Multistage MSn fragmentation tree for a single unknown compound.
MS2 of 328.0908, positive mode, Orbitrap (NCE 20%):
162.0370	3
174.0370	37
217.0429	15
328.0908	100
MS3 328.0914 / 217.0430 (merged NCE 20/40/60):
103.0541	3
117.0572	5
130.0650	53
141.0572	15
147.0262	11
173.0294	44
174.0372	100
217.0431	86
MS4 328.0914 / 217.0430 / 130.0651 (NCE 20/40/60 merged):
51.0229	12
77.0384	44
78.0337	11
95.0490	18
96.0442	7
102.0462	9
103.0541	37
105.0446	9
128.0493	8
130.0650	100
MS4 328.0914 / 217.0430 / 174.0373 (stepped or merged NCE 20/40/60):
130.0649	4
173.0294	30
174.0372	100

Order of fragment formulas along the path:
C17H15FN3OS+, minus C6H6FN gives C11H9N2OS+, minus CHNO gives C10H8NS+
{"adduct": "[M+H]+", "formula": "C17H14FN3OS", "smiles": "O=C(NCc1cccnc1-c1cccs1)Nc1ccccc1F"}
